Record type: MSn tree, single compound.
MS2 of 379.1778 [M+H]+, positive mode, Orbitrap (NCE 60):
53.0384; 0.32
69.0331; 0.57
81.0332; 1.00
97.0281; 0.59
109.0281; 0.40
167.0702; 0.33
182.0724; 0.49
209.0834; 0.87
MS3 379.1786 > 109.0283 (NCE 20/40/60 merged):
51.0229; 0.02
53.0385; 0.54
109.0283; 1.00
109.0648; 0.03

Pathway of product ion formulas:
C18H24FN4O4+ -(C12H19FN4O2)-> C6H5O2+
{"formula": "C18H23FN4O4", "smiles": "Cc1nc(N2CCN(C(=O)c3ccc(COC(C)C)o3)CC2)[nH]c(=O)c1F"}
